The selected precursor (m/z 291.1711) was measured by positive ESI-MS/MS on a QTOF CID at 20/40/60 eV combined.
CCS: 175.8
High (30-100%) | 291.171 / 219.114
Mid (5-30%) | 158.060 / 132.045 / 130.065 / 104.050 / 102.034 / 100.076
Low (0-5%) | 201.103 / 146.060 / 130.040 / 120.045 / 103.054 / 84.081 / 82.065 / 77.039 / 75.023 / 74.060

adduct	[M+H]+
neutral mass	290.1630
precursor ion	C16H23N2O3+
fragments	219.114 C12H15N2O2+; 132.045 C8H6NO+; 130.065 C9H8N+; 104.050 C7H6N+; 102.034 C7H4N+
diagnostic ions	100.076 = methylene-morpholinium, 77.039 = phenyl
formula	C16H22N2O3
rdbe	7
groups	alcohol; tertiary amine; nitrile; benzene ring; morpholine
smiles	CC1(C)COCCN1CC(O)COc1ccc(C#N)cc1
name	4-[3-(3,3-dimethylmorpholin-4-yl)-2-hydroxypropoxy]benzonitrile
